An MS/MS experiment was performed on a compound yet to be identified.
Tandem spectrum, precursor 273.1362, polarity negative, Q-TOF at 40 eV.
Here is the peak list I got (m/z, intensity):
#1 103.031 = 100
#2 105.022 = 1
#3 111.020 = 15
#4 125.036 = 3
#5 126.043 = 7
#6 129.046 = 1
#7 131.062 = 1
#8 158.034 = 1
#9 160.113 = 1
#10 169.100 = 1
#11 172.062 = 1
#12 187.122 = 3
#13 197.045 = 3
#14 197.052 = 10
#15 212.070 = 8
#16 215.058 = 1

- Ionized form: [M-H]-
- Precursor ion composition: C14H17N4O2-
- Fragmentation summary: 126.043 C5H6N2O2-, 125.036 C5H5N2O2-, 103.031 C6H3N2-
- Determine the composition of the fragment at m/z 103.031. C6H3N2-
- What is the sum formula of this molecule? C14H18N4O2
- Resolved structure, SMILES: CCC(NC(=O)c1ccc(C#N)cn1)(C(N)=O)C(C)C
